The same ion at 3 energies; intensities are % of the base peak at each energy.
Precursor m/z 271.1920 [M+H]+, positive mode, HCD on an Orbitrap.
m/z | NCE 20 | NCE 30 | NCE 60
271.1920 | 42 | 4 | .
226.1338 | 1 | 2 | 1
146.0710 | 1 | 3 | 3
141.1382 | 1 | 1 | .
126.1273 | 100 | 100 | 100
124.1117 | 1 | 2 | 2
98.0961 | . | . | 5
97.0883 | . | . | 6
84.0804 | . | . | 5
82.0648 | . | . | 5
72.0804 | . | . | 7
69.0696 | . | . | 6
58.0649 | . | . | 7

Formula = C16H22N4
Smiles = CCN1CCC(CNc2ncnc3ccccc23)CC1
